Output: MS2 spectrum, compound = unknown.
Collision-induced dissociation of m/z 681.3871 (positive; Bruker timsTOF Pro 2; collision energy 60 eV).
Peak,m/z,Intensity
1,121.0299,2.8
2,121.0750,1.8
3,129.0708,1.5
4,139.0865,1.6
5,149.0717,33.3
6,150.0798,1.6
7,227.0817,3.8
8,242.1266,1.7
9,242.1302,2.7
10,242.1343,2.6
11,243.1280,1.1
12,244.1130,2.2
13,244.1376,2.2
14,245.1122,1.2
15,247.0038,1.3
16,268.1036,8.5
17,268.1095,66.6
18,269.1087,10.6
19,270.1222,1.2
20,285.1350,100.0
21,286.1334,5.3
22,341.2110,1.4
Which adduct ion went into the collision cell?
[2M+H]+
Neutral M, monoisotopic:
340.1899
Which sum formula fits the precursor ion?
C38H49N8O4+
m/z 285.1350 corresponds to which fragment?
C15H17N4O2+
Molecular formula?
C19H24N4O2
Determine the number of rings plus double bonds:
10
Substructure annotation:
amide; benzene ring; pyrimidine
Structure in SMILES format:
CCc1nc(C)ncc1C(=O)Nc1ccc(C(=O)NC(C)(C)C)cc1
